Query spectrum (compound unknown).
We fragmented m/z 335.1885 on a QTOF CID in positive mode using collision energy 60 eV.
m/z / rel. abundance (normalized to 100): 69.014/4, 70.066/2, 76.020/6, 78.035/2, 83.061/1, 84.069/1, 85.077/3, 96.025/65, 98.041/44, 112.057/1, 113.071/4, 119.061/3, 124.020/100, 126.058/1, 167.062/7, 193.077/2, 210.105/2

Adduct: [M+H]+
Neutral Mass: 334.1805
Precursor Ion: C17H24FN4O2+
Fragments: 124.020 C6H3FNO+; 98.041 C5H5FN+; 96.025 C5H3FN+
Formula: C17H23FN4O2
Rdbe: 8
Groups: amide, urea, pyridine, piperazine, aryl fluoride
Smiles: O=C(NC1CCCCC1)N1CCN(C(=O)c2ccncc2F)CC1
